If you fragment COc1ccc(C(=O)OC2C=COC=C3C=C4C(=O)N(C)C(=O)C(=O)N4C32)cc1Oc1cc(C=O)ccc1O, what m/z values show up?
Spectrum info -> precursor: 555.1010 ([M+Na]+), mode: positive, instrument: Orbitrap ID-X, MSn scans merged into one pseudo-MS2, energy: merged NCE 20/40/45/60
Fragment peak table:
mz:555.102 ab:999 / mz:311.053 ab:148 / mz:271.060 ab:943 / mz:267.038 ab:99 / mz:211.039 ab:81 / mz:199.039 ab:78 /
mz:135.044 ab:109 / mz:132.044 ab:81
